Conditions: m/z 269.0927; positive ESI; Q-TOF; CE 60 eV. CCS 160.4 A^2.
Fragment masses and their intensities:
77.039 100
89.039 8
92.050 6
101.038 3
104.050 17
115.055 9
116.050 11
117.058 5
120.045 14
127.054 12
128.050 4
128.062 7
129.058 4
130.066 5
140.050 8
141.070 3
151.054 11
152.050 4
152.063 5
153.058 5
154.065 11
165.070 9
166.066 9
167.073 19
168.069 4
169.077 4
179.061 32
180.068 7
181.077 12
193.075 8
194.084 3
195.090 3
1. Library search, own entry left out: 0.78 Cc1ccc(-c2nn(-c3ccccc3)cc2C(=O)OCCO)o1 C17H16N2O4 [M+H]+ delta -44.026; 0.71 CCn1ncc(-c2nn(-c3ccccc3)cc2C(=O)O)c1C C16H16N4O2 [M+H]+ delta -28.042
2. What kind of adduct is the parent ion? [M+H]+
3. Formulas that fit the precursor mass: C10H15F3N2OS (-1.1 ppm), C15H12N2O3 (+2.4 ppm), C12H19ClF2S (-3.7 ppm), C7H16N4O5S (+4.8 ppm), C15H12F4 (-7.8 ppm); 29 CHNOPSFCl formulas within 10 ppm
4. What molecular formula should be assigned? C15H12N2O3
5. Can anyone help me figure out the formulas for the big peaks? 193.075 C13H9N2+; 181.077 C12H9N2+; 180.068 C12H8N2+; 179.061 C12H7N2+; 128.050 C9H6N+; 77.039 C6H5+
6. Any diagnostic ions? 77.039 = phenyl
7. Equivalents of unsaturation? 11
8. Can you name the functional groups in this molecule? carboxylic acid, benzene ring, furan, pyrazole
9. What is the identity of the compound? 3-(5-methylfuran-2-yl)-1-phenyl-1H-pyrazole-4-carboxylic acid
10. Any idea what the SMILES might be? c1cccc(-n2cc(C(=O)O)c(-c3ccc(C)o3)n2)c1
